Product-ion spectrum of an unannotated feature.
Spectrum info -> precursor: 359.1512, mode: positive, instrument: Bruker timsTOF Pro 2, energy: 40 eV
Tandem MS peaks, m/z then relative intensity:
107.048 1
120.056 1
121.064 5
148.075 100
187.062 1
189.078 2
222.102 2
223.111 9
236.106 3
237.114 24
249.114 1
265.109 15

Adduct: [M+H]+
Formula: C21H18N4O2
Smiles: Cc1n[nH]c2ncc(NC(=O)C(Oc3ccccc3)c3ccccc3)cc12
